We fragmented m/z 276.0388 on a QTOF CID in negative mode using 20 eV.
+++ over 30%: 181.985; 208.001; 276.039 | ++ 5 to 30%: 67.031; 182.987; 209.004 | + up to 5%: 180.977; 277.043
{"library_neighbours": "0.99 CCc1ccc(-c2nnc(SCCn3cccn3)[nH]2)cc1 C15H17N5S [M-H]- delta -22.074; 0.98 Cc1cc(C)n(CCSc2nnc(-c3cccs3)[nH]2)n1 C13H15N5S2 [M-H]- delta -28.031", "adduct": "[M-H]-", "neutral_mass": "277.0456", "formula": "C11H11N5S2", "fragments": "208.001 C8H6N3S2-; 181.985 C6H4N3S2-; 180.977 C6H3N3S2-; 67.031 C3H3N2-", "name": "3-{[2-(1H-pyrazol-1-yl)ethyl]sulfanyl}-5-(thiophen-2-yl)-4H-1,2,4-triazole", "smiles": "c1csc(-c2nnc(SCCn3cccn3)[nH]2)c1"}
